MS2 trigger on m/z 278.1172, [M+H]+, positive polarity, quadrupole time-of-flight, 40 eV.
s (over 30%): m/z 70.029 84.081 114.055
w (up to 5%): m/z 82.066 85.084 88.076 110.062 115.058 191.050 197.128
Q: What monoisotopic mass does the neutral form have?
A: 277.1096
Q: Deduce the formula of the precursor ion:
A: C10H20N3O4S+
Q: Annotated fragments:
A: 114.055 C5H8NO2+, 110.062 C6H8NO+, 84.081 C5H10N+, 70.029 C3H4NO+
Q: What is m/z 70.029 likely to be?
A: C3H4NO+
Q: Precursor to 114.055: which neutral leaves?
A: C5H12N2O2S
Q: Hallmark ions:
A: 84.081 = tetrahydropyridinium (piperidine type)
Q: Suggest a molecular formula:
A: C10H19N3O4S
Q: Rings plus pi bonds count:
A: 3
Q: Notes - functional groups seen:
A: sulfonamide, urea, piperidine, morpholine
Q: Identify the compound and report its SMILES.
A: NS(=O)(=O)C1CCCN(C(=O)N2CCOCC2)C1
